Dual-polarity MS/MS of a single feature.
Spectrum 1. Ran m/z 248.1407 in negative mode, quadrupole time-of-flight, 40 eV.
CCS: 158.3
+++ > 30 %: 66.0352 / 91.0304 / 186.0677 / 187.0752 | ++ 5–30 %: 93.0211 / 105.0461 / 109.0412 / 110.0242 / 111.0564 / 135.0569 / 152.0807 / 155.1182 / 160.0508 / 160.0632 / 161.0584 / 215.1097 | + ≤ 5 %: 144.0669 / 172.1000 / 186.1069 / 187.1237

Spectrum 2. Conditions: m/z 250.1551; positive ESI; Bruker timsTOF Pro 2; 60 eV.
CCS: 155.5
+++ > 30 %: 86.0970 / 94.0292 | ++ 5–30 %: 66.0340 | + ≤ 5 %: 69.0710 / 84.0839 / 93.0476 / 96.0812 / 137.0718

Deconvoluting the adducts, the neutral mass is 249.1480 from 248.1407 as [M-H]-, 249.1478 from 250.1551 as [M+H]+.
- What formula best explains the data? C13H19N3O2
- Determine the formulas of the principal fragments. from the [M+H]+ precursor, 94.0292 C5H4NO+; 86.0970 C5H12N+; 66.0340 C4H4N+
- Predicted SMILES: CCCC1(C)C(=O)NCCN1C(=O)c1ccc[nH]1
